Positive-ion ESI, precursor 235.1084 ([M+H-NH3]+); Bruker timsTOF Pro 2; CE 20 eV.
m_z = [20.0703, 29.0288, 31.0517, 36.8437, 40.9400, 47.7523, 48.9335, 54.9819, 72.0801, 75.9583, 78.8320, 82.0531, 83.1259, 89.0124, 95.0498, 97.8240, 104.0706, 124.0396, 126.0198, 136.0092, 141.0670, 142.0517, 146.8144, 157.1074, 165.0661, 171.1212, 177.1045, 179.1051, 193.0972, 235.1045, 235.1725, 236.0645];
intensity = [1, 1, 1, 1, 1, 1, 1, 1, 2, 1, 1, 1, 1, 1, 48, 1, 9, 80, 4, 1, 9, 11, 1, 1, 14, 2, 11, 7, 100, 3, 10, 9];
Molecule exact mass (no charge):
251.1270
Formula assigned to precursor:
C12H15N2O3+
What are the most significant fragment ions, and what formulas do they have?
193.0972 C10H13N2O2+, 124.0396 C6H6NO2+, 95.0498 C6H7O+
Peak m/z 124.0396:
C6H6NO2+
Going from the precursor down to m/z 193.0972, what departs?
C2H2O
Formula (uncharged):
C12H17N3O3
Equivalents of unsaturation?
6
Groups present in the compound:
amide
Give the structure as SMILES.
C1CC(CC(N)=O)(NC(=O)c2nc(C)oc2C)C1
